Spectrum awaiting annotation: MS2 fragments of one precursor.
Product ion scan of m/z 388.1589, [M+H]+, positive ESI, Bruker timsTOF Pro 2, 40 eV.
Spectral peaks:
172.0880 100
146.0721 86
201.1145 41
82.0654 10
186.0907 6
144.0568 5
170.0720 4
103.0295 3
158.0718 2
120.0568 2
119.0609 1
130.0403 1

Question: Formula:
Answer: C19H19F2N5O2
Question: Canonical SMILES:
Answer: c1cc(C#N)cc(N2CCN(CC(=O)Nc3ccccc3OC(F)F)CC2)n1
